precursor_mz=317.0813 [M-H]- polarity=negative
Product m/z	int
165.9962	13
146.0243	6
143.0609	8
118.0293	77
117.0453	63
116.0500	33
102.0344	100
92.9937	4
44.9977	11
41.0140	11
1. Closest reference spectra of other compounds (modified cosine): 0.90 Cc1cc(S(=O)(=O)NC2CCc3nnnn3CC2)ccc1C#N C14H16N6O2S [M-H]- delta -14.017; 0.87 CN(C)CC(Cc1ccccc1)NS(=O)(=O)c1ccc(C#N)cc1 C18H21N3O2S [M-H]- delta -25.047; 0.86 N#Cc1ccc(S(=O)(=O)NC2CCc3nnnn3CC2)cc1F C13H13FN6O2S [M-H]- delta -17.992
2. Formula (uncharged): C13H14N6O2S
3. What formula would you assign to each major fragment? 165.9962 C7H4NO2S-; 102.0344 C7H4N-
4. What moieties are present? nitrile, sulfonamide, benzene ring
5. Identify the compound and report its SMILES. N(C1CCc2nnnn2CC1)S(=O)(=O)c1ccc(C#N)cc1
6. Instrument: Orbitrap ID-X
7. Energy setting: NCE 60
